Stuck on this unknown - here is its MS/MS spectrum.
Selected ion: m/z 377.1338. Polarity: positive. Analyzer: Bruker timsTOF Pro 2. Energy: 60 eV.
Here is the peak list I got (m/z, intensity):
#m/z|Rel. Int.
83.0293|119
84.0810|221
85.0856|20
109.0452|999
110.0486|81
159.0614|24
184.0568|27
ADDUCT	[M+H]+
FORMULA	C19H21FN2O3S
SMILES	O=C(NCc1ccc(F)cc1)c1cccc(S(=O)(=O)N2CCCCC2)c1
